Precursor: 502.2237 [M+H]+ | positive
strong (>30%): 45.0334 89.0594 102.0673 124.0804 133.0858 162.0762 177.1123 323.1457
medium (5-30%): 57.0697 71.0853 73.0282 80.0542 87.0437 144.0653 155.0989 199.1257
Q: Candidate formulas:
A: C18H35N3O13 (-1.1 ppm), C14H35Cl2F2N9O4 (+1.4 ppm), C20H30ClF2N9O2 (-3.0 ppm), C19H37Cl2F4N3O3 (+3.2 ppm), C24H37Cl2F4NO (-4.8 ppm); 118 CHNOPSFCl formulas within 5 ppm
Q: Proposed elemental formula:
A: C18H35N3O13
Q: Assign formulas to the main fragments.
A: 323.1457 C12H23N2O8+, 177.1123 C8H17O4+, 162.0762 C6H12NO4+, 133.0858 C6H13O3+, 89.0594 C4H9O2+, 73.0282 C3H5O2+, 57.0697 C4H9+, 45.0334 C2H5O+
Q: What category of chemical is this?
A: Organic oxygen compounds > Organooxygen compounds > Carbohydrates and carbohydrate conjugates
Q: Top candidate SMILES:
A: NC1C(OC2C(CO)OC(OC3C(CO)OC(O)C(N)C3O)C(N)C2O)OC(CO)C(O)C1O
Q: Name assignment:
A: D-Glucosaminide
Q: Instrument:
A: Orbitrap ID-X
Q: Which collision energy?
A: 15% (normalized)
